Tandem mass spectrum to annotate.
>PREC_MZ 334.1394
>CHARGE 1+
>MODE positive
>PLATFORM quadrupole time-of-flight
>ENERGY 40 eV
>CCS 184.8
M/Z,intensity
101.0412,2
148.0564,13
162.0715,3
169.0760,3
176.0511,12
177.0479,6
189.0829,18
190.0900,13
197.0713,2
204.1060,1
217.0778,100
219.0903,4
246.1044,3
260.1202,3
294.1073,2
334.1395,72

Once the [M+H]+ adduct is accounted for, M = 334.1394 - 1.0073 = 333.1321 Da.
Mass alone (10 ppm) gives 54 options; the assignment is C17H20FN3OS, error +3.0 ppm, RDBE 9.
Major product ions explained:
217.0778 C12H10FN2O+, loss of C5H11NS
190.0900 C11H11FN2+, loss of C6H10NOS
189.0829 C11H10FN2+, loss of C6H11NOS
176.0511 C10H7FNO+, loss of C7H14N2S
148.0564 C9H7FN+, loss of C8H14N2OS
This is 4-[4-(3,5-dimethyl-1H-pyrazol-1-yl)-3-fluorobenzoyl]-1,4-thiazepane (C17H20FN3OS): Cc1cc(C)n(-c2ccc(C(=O)N3CCCSCC3)cc2F)n1
